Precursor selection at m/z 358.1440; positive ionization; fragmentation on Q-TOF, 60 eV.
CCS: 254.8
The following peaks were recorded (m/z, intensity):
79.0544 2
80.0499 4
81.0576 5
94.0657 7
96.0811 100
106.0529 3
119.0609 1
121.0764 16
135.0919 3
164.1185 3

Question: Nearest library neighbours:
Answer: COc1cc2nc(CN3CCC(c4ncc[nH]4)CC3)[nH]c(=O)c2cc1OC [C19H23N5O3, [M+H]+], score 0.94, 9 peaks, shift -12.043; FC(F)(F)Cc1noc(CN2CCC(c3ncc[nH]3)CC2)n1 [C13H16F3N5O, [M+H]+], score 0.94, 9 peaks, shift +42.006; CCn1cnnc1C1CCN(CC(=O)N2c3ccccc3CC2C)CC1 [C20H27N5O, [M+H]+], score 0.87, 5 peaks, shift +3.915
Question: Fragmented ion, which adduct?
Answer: [M+H]+
Question: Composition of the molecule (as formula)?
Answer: C18H20ClN5O
Question: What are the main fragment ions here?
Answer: 121.0764 C7H9N2+, 96.0811 C6H10N+, 94.0657 C6H8N+, 81.0576 C5H7N+, 80.0499 C5H6N+
Question: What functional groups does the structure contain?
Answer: tertiary amine; benzene ring; piperidine; imidazole; aryl chloride
Question: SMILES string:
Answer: Clc1cccc(-c2noc(CCN3CCC(c4ncc[nH]4)CC3)n2)c1
